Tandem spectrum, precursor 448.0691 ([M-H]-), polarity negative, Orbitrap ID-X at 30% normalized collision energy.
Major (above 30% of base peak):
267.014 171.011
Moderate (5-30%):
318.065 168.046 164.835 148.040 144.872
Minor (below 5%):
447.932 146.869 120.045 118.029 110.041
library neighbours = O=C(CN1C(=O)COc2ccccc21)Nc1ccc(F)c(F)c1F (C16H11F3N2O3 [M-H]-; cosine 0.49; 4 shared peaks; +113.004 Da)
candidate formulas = C21H20FNO5S2 (-0.7 ppm), C12H25ClF4N3O2PS2 (+3.0 ppm), C26H18Cl2FNO (+3.2 ppm); 165 CHNOPSFCl formulas within 5 ppm
formula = C21H20FNO5S2
rdbe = 12
smiles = COc1ccc(S(=O)(=O)C(CNC(=O)COc2ccccc2F)c2cccs2)cc1
